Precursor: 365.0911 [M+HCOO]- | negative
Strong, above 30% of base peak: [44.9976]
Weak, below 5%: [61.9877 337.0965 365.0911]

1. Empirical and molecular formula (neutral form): C14H16N4O3S
2. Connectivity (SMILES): CC(=O)c1ccc(S(=O)(=O)N2CC(Cn3cncn3)C2)cc1
3. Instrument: Orbitrap ID-X
4. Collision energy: NCE 15%
